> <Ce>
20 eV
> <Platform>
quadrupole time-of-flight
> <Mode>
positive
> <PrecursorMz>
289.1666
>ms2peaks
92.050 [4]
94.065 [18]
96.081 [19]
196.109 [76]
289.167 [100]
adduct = [M+H]+
formula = C15H20N4O2
name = 3-({1-[(pyridin-3-yl)methyl]piperidin-3-yl}methyl)imidazolidine-2,4-dione
smiles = O=C1CNC(=O)N1CC1CCCN(Cc2cccnc2)C1
